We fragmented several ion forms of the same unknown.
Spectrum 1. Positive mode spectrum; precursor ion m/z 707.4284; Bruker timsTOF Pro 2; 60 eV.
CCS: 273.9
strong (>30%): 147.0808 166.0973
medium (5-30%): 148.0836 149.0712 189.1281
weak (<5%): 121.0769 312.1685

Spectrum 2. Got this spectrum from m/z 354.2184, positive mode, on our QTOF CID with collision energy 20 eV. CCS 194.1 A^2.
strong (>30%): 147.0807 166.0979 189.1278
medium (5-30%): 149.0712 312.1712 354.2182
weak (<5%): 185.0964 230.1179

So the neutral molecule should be 353.2106 from 707.4284 as [2M+H]+, 353.2111 from 354.2184 as [M+H]+.
What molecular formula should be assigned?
C21H27N3O2
Label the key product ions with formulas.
from the [2M+H]+ precursor, 189.1281 C13H17O+; 166.0973 C8H12N3O+; 149.0712 C8H9N2O+; 147.0808 C10H11O+
SMILES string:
CC(C)Oc1ccc2c(c1)C(NC(=O)C1CC1c1cnn(C)c1)CCC2
